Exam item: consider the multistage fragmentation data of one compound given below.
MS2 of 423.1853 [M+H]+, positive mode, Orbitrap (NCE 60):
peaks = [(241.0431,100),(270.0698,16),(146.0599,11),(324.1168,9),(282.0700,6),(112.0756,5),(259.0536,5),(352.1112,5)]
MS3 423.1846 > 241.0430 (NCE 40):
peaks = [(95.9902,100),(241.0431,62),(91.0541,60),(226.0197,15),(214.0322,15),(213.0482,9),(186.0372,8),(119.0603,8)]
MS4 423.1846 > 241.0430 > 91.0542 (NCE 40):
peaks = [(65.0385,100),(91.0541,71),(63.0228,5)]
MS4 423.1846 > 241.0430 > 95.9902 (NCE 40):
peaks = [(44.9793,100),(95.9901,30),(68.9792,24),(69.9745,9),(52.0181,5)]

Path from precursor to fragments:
C23H27N4O2S+ -(C10H18N2O)-> C13H9N2OS+ -(C6H2N2OS)-> C7H7+
{"formula": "C23H26N4O2S", "smiles": "Cc1ccc(-n2c(N3CCC(C(=O)NCC4CC4)CC3)nc3ccsc3c2=O)cc1", "name": "N-(CYCLOPROPYLMETHYL)-1-[3-(4-METHYLPHENYL)-4-OXO-3H,4H-THIENO[3,2-D]PYRIMIDIN-2-YL]PIPERIDINE-4-CARBOXAMIDE"}
